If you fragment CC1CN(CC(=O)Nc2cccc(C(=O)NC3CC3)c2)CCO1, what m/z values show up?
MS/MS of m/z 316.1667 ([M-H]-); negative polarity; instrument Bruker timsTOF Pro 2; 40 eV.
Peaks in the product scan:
316.168	5	C17H22N3O3-
272.142	3	C15H18N3O2-
215.082	7	C12H11N2O2-
201.067	7	C11H9N2O2-
175.089	100	C10H11N2O-
173.072	2	C10H9N2O-
148.076	5	C9H10NO-
147.055	2	C8H7N2O-
145.039	2	C8H5N2O-
96.046	2	C5H6NO-
92.051	13	C6H6N-
Collision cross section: 186.4
